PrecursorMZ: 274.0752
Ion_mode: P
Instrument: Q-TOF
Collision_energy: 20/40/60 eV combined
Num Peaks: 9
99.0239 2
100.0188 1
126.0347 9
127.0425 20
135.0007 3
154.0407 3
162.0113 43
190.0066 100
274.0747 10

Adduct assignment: [M+H]+
Neutral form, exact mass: 273.0669
What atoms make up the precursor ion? C14H13ClN3O+
Fragmentation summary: 190.0066 C10H5ClNO+, 162.0113 C9H5ClN+, 127.0425 C9H5N+, 126.0347 C9H4N+
Peak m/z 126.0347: C9H4N+
Loss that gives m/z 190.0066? C4H8N2
Predicted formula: C14H12ClN3O
Determine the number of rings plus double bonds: 10
functional_groups: amide, nitrile, benzene ring, pyridine, aryl chloride
Canonical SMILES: CN(CCC#N)C(=O)c1cc(Cl)cc2cccnc12
What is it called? 6-chloro-N-(2-cyanoethyl)-N-methylquinoline-8-carboxamide
